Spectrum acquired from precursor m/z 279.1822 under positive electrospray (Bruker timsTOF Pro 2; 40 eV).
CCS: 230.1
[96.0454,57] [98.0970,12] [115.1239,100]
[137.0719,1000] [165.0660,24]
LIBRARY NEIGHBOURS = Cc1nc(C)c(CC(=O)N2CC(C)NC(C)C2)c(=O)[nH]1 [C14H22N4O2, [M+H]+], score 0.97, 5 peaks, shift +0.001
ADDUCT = [M+H]+
FORMULA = C14H22N4O2
NAME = 5-[2-(2,4-dimethylpiperazin-1-yl)-2-oxoethyl]-2,6-dimethyl-3,4-dihydropyrimidin-4-one
SMILES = Cc1nc(C)c(CC(=O)N2CCN(C)CC2C)c(=O)[nH]1
